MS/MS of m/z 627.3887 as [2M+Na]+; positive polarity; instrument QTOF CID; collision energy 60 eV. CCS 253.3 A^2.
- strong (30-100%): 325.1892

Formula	C18H26N2O2
Precursor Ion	C36H52N4NaO4+
Fragments	325.1892 C18H26N2NaO2+
